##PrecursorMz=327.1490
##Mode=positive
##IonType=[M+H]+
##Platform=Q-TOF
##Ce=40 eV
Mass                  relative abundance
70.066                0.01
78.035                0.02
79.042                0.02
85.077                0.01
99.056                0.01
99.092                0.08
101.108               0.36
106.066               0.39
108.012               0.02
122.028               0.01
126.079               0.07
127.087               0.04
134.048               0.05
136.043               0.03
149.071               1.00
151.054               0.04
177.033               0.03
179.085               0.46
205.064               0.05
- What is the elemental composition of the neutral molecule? C14H22N4O3S
- Which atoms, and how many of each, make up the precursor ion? C14H23N4O3S+
- What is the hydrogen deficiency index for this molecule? 6
- Structure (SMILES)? CC(NC(=O)N1CCCN(S(C)(=O)=O)CC1)c1cccnc1
